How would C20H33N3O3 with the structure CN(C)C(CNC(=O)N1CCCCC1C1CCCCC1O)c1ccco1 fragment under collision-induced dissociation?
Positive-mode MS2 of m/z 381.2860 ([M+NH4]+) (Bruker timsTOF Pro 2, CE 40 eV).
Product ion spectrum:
84.0811, 100
183.1499, 37
211.1434, 62
